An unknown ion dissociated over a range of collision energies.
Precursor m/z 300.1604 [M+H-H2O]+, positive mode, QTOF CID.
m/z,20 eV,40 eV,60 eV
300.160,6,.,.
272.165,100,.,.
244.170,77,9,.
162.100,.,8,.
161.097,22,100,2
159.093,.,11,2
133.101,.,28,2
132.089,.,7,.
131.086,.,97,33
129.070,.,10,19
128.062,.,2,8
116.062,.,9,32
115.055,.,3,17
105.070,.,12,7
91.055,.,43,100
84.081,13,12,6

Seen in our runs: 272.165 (C17H22NO2+) tops the low-energy scan, 91.055 (C7H7+) tops the high-energy scan.
What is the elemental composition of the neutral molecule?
C18H23NO4
Best-matching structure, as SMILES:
O=C(O)CC1CN(C(=O)C2(Cc3ccccc3)CCC2)CCO1
